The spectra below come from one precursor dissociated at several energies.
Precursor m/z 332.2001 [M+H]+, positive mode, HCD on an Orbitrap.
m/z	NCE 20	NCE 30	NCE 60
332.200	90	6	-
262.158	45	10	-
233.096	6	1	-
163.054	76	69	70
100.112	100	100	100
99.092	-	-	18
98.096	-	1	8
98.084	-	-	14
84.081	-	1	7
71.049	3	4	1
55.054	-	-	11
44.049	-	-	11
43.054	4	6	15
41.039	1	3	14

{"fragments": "262.158 C11H24N3O2S+, 163.054 C5H11N2O2S+, 100.112 C6H14N+, 99.092 C5H11N2+, 98.084 C5H10N2+, 55.054 C4H7+, 44.049 C2H6N+, 43.054 C3H7+", "formula": "C15H29N3O3S", "smiles": "CC(C)C(=O)N1CCCN(S(=O)(=O)N2CCCCC2C)CC1"}
